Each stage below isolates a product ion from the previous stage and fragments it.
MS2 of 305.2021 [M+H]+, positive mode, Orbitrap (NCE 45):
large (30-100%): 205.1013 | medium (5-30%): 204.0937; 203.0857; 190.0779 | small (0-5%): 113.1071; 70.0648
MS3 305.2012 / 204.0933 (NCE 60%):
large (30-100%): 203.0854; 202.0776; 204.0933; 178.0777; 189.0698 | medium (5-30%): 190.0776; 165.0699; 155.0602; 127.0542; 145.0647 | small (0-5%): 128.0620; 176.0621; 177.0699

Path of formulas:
C21H25N2+, minus C5H13N2 gives C16H12+
Molecular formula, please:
C21H24N2
Structure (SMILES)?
CN1CCN(CC2c3ccccc3C=Cc3ccccc32)CC1
